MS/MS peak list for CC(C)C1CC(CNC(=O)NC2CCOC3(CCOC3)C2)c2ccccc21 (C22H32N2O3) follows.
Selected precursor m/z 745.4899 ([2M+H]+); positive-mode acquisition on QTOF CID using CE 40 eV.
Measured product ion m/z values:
74.0608  3 C3H8NO+ | 117.0709  2 C9H9+ | 141.0914  6 C8H13O2+ | 158.1178  99 C8H16NO2+ | 173.1333  3 C13H17+ | 190.1599  3 C13H20N+ | 233.1651  83 C14H21N2O+ | 373.2495  100 C22H33N2O3+
